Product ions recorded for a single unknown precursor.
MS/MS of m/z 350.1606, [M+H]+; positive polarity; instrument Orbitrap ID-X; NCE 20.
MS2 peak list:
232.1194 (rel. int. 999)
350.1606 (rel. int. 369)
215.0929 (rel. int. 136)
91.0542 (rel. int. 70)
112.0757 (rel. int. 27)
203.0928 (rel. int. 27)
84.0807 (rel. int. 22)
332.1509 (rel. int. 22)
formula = C19H19N5O2
smiles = O=C(Cc1ccccc1)N1CCCC(c2nc(-c3cnccn3)no2)C1
